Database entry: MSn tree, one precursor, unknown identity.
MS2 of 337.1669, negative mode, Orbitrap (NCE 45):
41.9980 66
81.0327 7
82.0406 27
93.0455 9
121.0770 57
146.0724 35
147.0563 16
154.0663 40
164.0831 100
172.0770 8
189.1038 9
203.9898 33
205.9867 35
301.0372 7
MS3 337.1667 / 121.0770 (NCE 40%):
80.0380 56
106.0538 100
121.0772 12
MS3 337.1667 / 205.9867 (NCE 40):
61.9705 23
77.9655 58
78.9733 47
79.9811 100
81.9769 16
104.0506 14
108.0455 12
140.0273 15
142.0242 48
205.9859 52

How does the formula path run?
C19H21N4O2-, minus C12H12N2O2 gives C7H9N2-
What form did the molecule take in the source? [M-H]-
State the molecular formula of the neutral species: C19H22N4O2
Annotated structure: O=C(NC(CO)Cc1c[nH]c2ccccc12)C1CCc2nccn2C1
